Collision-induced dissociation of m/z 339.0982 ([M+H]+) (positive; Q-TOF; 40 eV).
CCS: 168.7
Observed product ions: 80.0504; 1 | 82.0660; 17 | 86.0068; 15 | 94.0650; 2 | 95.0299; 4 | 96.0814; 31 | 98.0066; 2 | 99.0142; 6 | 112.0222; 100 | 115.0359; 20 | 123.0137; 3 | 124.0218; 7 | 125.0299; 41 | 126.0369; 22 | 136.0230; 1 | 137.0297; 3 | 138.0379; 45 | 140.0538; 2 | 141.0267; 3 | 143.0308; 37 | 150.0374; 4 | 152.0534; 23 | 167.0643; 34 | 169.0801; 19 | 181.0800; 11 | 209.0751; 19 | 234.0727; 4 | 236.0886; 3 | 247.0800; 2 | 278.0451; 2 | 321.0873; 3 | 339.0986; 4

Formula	C16H16F2N2O2S
Groups	amide, benzene ring, piperidine, thiazole, aryl fluoride
Smiles	O=C(COc1cc(F)cc(F)c1)N1CCC(c2nccs2)CC1
